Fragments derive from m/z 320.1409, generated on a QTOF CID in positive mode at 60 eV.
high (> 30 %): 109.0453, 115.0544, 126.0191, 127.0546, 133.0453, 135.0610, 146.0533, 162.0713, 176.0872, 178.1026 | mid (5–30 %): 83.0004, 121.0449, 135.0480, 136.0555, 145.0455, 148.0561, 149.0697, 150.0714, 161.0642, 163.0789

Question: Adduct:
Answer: [M+H]+
Question: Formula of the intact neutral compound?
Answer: C16H18FN3O3
Question: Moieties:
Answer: amide; methoxy; tertiary amine; benzene ring; pyrrolidine; aryl fluoride
Question: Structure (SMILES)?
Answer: COc1cc(C(=O)NC2CCN(C)C2c2ccc(F)cc2)on1
